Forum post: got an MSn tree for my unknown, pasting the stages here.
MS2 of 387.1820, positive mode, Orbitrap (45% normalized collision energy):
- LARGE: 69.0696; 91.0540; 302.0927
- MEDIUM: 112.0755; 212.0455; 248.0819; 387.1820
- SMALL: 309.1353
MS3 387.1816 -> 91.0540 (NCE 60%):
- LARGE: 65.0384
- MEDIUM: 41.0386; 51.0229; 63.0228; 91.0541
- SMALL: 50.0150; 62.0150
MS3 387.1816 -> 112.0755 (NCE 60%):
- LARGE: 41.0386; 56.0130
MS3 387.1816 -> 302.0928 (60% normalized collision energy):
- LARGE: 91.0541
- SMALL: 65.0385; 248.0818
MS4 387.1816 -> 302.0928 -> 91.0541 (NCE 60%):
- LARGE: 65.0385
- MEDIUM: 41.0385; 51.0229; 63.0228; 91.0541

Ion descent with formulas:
C23H23N4O2+ -(C16H16N4O2)-> C7H7+
C23H23N4O2+ -(C17H13N3O)-> C6H10NO+
C23H23N4O2+ -(C5H11N)-> C18H12N3O2+ -(C11H5N3O2)-> C7H7+
Q: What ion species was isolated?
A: [M+H]+
Q: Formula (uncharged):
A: C23H22N4O2
Q: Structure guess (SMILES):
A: O=C(c1ccc2c(c1)n(Cc1ccccc1)c(=O)c1ccnn12)N1CCCCC1
Q: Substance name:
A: 5-BENZYL-7-(PIPERIDINE-1-CARBONYL)-4H,5H-PYRAZOLO[1,5-A]QUINOXALIN-4-ONE
